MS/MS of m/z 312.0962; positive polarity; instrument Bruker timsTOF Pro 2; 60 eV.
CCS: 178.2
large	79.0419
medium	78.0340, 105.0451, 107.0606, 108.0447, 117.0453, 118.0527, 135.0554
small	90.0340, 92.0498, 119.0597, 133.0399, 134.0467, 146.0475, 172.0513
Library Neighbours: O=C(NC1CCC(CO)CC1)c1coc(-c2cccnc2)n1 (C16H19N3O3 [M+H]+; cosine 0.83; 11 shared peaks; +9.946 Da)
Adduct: [M+H]+
Neutral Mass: 311.0882
Formula: C14H12F3N3O2
Fragments: 135.0554 C7H7N2O+, 133.0399 C7H5N2O+, 118.0527 C7H6N2+, 117.0453 C7H5N2+, 107.0606 C6H7N2+, 105.0451 C6H5N2+, 79.0419 C5H5N+, 78.0340 C5H4N+
Smiles: N(C(=O)c1coc(-c2cccnc2)n1)C1(CC(F)(F)F)CC1
